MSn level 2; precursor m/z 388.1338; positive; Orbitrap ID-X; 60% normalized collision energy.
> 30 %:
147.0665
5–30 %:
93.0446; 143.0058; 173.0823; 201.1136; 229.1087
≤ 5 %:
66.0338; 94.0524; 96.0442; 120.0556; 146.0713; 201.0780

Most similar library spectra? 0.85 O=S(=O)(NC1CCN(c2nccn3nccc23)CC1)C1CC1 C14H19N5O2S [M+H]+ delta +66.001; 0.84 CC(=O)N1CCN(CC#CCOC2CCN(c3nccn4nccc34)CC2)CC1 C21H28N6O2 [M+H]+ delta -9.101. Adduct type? [M+H]+. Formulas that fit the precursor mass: C20H17N7S (-0.2 ppm), C19H19ClFN5O (+0.8 ppm), C12H27ClN5O3PS (+1.2 ppm), C10H23FN7O4PS (+2.9 ppm); 62 CHNOPSFCl formulas within 5 ppm. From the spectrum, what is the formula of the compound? C19H19ClFN5O. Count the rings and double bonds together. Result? 12. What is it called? N-[(3-CHLORO-4-FLUOROPHENYL)METHYL]-1-{[1,2,4]TRIAZOLO[4,3-A]PYRIDIN-3-YL}PIPERIDINE-4-CARBOXAMIDE. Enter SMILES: O=C(NCc1ccc(F)c(Cl)c1)C1CCN(c2nnc3ccccn23)CC1.
